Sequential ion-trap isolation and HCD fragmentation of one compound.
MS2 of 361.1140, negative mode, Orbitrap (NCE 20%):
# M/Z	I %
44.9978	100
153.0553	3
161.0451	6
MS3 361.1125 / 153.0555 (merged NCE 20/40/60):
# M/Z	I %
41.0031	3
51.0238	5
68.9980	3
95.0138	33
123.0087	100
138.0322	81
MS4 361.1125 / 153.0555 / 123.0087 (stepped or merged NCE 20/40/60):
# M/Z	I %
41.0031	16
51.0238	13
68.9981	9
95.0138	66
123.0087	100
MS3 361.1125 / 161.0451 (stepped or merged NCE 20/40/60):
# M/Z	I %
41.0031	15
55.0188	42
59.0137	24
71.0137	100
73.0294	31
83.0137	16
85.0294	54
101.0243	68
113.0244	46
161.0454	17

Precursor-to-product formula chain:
C15H21O10-, minus C7H12O7 gives C8H9O3-, minus C2H6 gives C6H3O3-
C15H21O10-, minus C9H12O5 gives C6H9O5-
1. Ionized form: [M+HCOO]-
2. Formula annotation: C14H20O8
3. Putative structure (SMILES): COc1ccc(OC2OC(CO)C(O)C(O)C2O)cc1OC
4. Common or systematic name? 3,4-Dimethoxyphenyl beta-D-glucoside
